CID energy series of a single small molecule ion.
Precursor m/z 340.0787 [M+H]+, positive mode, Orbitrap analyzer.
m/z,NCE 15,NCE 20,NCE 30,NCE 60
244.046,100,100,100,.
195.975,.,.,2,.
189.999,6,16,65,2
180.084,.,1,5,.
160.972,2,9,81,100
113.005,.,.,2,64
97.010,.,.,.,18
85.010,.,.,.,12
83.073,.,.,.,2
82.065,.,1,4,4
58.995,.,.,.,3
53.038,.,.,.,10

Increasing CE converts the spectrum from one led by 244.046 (C10H14NO2S2+) to one led by 160.972 (C5H5O2S2+).
{"fragments": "244.046 C10H14NO2S2+; 189.999 C6H8NO2S2+; 160.972 C5H5O2S2+; 97.010 C5H5S+; 85.010 C4H5S+; 53.038 C4H5+", "formula": "C14H17N3O3S2", "smiles": "Cc1ccc(S(=O)(=O)N2CCCC(Oc3ncccn3)C2)s1"}
